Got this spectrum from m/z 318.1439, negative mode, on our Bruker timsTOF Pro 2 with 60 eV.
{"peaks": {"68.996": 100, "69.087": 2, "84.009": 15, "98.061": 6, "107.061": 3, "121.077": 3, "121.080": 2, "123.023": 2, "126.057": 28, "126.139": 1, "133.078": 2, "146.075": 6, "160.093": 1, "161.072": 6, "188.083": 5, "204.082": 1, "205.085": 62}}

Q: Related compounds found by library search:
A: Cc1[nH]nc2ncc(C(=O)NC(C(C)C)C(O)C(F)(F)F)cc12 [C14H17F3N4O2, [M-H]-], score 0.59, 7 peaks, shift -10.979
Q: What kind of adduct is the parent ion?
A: [M-H]-
Q: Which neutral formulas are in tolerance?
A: C14H20F3N3O2 (+1.3 ppm), C11H22ClN7O2 (-3.7 ppm), C9H21ClF3N7 (+4.0 ppm), C11H21N5O6 (+6.2 ppm), C20H18FN3 (+8.5 ppm); 31 CHNOPSFCl formulas within 10 ppm
Q: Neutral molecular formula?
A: C14H20F3N3O2
Q: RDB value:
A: 5
Q: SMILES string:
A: CC(C)C(NC(=O)c1cc(C2CC2)n(C)n1)C(O)C(F)(F)F
